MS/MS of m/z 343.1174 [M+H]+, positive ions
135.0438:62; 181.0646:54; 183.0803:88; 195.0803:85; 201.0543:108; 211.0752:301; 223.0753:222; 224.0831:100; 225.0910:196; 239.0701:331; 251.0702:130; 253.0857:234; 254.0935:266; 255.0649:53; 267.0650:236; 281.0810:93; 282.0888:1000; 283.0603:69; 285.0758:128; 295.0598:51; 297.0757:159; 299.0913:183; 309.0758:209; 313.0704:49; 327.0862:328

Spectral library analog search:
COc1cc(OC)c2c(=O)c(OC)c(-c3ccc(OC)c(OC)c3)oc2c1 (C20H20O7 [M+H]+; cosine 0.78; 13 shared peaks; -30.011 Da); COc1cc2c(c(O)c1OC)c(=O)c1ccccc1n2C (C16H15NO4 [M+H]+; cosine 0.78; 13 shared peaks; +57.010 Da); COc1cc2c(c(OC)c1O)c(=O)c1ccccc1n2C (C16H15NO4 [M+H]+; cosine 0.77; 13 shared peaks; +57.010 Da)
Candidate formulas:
C11H19F5O6 (-0.2 ppm), C19H18O6 (-0.6 ppm), C11H22N2O8S (+1.3 ppm); 42 CHNOPSFCl formulas within 5 ppm
Suggest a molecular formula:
C19H18O6
Pathway/superclass/class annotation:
Shikimates and Phenylpropanoids > Flavonoids
Q: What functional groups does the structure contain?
methoxy; benzene ring
So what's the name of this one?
Tetramethylkaempferol
SMILES:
COc1ccc(-c2oc3cc(OC)cc(OC)c3c(=O)c2OC)cc1
MS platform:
Orbitrap ID-X
Which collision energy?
NCE 60
